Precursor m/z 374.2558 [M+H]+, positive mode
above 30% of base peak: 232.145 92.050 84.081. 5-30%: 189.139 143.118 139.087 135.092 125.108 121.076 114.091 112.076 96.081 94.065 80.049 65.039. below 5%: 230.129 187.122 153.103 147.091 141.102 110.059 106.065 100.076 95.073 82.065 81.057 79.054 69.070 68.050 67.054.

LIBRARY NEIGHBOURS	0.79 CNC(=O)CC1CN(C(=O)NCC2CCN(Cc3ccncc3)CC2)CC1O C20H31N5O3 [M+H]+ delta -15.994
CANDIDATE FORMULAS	C17H32FN5O3 (-1.1 ppm), C20H31N5O2 (+2.0 ppm), C17H35N5O2S (-7.0 ppm), C17H32F5N3 (-8.3 ppm), C20H36FNO2S (+9.2 ppm); 20 CHNOPSFCl formulas within 10 ppm
FORMULA	C20H31N5O2
FRAGMENTS	232.145 C13H18N3O+, 92.050 C6H6N+, 84.081 C5H10N+
DIAGNOSTIC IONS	84.081 = tetrahydropyridinium (piperidine type)
NAME	N3-methyl-N1-({1-[(pyridin-4-yl)methyl]piperidin-4-yl}methyl)piperidine-1,3-dicarboxamide
SMILES	C1(CNC(=O)N2CCCC(C(=O)NC)C2)CCN(Cc2ccncc2)CC1
INSTRUMENT	Bruker timsTOF Pro 2
COLLISION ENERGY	60 eV
CCS	188.9
